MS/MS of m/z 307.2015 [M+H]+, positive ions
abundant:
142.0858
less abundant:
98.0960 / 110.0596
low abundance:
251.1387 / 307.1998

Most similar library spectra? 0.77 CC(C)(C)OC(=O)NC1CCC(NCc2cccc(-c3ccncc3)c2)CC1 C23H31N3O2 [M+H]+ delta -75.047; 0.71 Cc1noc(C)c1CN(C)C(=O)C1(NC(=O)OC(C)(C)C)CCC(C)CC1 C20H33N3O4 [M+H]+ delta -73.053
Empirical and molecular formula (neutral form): C17H26N2O3
What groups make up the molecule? carbamate, pyridine, piperidine
Q: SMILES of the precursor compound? C1(COc2ccncc2C)CCN(C(=O)OC(C)(C)C)CC1
Which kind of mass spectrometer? Orbitrap ID-X
Which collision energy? 20% (normalized)
